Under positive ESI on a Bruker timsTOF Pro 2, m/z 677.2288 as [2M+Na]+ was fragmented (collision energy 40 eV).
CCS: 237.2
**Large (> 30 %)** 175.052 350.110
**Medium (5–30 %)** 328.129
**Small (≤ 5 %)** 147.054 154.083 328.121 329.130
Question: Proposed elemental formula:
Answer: C15H16F3N3O2
Question: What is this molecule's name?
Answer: 4-methyl-2-oxo-1-{2-oxo-2-[3-(trifluoromethyl)piperidin-1-yl]ethyl}-1,2-dihydropyridine-3-carbonitrile
Question: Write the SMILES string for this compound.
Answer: Cc1ccn(CC(=O)N2CCCC(C(F)(F)F)C2)c(=O)c1C#N
